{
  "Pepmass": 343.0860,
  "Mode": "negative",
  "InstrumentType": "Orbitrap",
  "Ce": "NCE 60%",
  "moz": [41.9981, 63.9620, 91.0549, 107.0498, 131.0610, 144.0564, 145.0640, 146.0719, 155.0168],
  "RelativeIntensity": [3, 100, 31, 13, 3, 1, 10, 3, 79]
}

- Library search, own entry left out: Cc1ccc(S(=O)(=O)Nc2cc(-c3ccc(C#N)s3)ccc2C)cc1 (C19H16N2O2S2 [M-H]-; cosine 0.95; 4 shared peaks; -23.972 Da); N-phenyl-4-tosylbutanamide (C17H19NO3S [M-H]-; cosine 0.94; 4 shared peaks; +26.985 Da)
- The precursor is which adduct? [M-H]-
- Molecular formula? C16H16N4O3S
- Parent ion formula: C16H15N4O3S-
- Fragment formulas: 155.0168 C7H7O2S-; 146.0719 C8H8N3-; 145.0640 C8H7N3-; 91.0549 C7H7-; 63.9620 O2S-
- Which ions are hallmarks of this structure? 41.9981 = cyanate
- Structure, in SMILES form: Cc1ccc(S(=O)(=O)Nc2cccc(-n3cn[nH]c3=O)c2C)cc1
